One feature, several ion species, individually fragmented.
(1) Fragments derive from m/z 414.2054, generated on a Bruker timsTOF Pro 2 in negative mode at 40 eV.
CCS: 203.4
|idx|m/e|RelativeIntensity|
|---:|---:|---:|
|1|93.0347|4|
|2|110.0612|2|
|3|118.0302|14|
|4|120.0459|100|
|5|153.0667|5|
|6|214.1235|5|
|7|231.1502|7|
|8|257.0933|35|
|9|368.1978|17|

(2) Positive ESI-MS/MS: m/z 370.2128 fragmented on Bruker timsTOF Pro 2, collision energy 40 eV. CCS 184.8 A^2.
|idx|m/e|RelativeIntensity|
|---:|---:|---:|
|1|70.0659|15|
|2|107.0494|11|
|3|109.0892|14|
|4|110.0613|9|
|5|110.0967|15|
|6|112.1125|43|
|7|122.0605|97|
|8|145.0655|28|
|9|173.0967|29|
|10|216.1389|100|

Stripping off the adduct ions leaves 369.2072 from 414.2054 as [M+HCOO]-, 369.2055 from 370.2128 as [M+H]+.
Formula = C21H27N3O3
Fragments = from the [M+H]+ precursor, 216.1389 C14H18NO+, 173.0967 C12H13O+, 145.0655 C10H9O+, 122.0605 C7H8NO+, 112.1125 C7H14N+
Smiles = c1(CC(=O)NC2CC3(CCN(C)CC3)Oc3ccccc32)c(C)noc1C
Name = 2-(3,5-dimethyl-1,2-oxazol-4-yl)-N-{1'-methyl-3,4-dihydrospiro[1-benzopyran-2,4'-piperidin]-4-yl}acetamide
